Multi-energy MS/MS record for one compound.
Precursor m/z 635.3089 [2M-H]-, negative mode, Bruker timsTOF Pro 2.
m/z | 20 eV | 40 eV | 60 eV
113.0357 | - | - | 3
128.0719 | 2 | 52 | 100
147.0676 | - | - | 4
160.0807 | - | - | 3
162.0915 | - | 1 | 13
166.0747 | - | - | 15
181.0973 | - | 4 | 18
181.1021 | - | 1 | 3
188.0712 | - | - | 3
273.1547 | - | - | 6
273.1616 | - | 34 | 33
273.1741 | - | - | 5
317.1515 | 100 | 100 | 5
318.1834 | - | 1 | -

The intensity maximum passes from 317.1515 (C17H21N2O4-) at low energy to 128.0719 (C6H10NO2-) at high energy.
1. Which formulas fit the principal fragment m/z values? 317.1515 C17H21N2O4-; 273.1616 C16H21N2O2-; 181.0973 C9H13N2O2-; 166.0747 C8H10N2O2-; 162.0915 C10H12NO-; 128.0719 C6H10NO2-
2. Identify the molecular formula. C17H22N2O4
3. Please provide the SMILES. Cc1ccc(C(=O)N(C)CC(=O)N2CCCC(C(=O)O)C2)cc1
